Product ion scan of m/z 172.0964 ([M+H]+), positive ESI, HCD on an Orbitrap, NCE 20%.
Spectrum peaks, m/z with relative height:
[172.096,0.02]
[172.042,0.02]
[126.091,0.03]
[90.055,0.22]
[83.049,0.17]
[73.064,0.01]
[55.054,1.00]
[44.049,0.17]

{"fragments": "126.091 C7H12NO+, 90.055 C3H8NO2+, 83.049 C5H7O+, 55.054 C4H7+, 44.049 C2H6N+", "neutral_losses": "CH2O2 (formic acid (or H2O + CO)) to 126.091", "formula": "C8H13NO3", "rdbe": "3", "groups": "carboxylic acid, amide", "smiles": "CC(NC(=O)C1CCC1)C(=O)O"}
